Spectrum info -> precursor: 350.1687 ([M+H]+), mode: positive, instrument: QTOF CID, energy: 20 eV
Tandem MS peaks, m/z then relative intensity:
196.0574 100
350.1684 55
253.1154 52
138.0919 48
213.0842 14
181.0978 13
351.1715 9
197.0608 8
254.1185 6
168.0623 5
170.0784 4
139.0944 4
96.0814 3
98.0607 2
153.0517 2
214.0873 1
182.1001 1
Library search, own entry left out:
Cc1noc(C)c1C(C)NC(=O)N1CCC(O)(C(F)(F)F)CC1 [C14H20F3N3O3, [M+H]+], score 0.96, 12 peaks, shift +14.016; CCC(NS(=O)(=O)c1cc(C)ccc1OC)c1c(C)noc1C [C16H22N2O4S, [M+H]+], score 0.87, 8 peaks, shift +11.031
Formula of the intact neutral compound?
C18H21F2N3O2
Formula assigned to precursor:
C18H22F2N3O2+
What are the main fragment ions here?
253.1154 C13H15F2N2O+; 213.0842 C10H11F2N2O+; 196.0574 C10H8F2NO+; 181.0978 C9H13N2O2+; 170.0784 C9H10F2N+; 168.0623 C9H8F2N+; 138.0919 C8H12NO+; 96.0814 C6H10N+
Degrees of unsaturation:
9
Connectivity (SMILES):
CCC(NC(=O)N1CCc2c(F)ccc(F)c2C1)c1c(C)noc1C
